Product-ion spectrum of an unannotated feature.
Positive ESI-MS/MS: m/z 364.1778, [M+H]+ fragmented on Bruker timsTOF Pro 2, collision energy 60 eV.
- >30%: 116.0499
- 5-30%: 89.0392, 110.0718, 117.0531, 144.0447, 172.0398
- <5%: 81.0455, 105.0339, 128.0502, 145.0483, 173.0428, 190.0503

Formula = C20H21N5O2
Smiles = CN(c1cccnn1)C1CCN(C(=O)c2coc(-c3ccccc3)n2)CC1
